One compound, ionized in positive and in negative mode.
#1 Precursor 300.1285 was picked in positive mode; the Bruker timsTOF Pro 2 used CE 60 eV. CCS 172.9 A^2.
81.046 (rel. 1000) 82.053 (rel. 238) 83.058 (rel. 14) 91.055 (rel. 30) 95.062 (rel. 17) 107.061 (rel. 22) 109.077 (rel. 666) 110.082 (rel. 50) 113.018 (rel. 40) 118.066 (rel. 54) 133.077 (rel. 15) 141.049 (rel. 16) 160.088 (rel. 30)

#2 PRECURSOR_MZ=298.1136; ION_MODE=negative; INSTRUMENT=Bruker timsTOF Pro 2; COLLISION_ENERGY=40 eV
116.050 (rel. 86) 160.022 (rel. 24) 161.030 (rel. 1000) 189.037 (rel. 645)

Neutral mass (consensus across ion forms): 299.1212 from 300.1285 as [M+H]+; 299.1209 from 298.1136 as [M-H]-
FORMULA: C15H17N5S
FRAGMENTS: from the [M+H]+ precursor, 160.088 C9H10N3+, 113.018 C4H5N2S+, 109.077 C6H9N2+, 82.053 C4H6N2+, 81.046 C4H5N2+
SMILES: CCn1ccnc1CSc1nnc(-c2ccc(C)cc2)[nH]1
NAME: 3-{[(1-ethyl-1H-imidazol-2-yl)methyl]sulfanyl}-5-(4-methylphenyl)-4H-1,2,4-triazole
